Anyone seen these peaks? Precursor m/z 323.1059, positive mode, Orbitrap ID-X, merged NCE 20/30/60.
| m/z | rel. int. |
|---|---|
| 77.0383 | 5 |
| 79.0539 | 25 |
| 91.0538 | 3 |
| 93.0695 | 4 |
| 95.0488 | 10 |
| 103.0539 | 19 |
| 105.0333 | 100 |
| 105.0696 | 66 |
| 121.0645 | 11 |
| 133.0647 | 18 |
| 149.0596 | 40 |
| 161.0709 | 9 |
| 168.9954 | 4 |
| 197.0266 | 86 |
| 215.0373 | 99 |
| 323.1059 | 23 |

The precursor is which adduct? [M+H]+
Identify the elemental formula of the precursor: C15H19N2O4S+
Any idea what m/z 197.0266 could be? C9H9O3S+
Give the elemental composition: C15H18N2O4S
Structure, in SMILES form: CC(C)c1cc(NS(=O)(=O)c2cccc3c2OCCC3)no1
